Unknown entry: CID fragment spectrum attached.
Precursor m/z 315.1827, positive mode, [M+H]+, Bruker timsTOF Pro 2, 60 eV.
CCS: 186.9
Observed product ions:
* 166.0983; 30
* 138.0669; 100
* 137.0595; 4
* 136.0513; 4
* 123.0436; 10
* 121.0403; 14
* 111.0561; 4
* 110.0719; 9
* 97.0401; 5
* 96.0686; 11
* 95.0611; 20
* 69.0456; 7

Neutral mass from [M+H]+: 315.1827 - 1.0073 = 314.1754 Da.
Accurate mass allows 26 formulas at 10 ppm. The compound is C17H22N4O2 (+3.7 ppm, 9 rings plus double bonds).
Observed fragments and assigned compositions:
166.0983 C8H12N3O+, loss of C9H11NO
138.0669 C6H8N3O+, loss of C11H15NO
136.0513 C6H6N3O+, loss of C11H17NO
121.0403 C6H5N2O+, loss of C11H18N2O
110.0719 C5H8N3+, loss of C12H15NO2
96.0686 C5H8N2+, loss of C12H15N2O2
95.0611 C5H7N2+, loss of C12H16N2O2
Which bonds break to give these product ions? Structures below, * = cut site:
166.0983 *C(=O)Nc1c(C)nn(CC)c1C
138.0669 *C(=O)Nc1c(C)nn(*)c1C
136.0513 *C(=O)Nc1c(C)nn(*)c1C
110.0719 *Nc1c(C)nn(*)c1C
The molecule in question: N-(1-ethyl-3,5-dimethyl-1H-pyrazol-4-yl)-N'-(2-ethylphenyl)ethanediamide (C17H22N4O2), SMILES CCc1ccccc1NC(=O)C(=O)Nc1c(C)nn(CC)c1C.
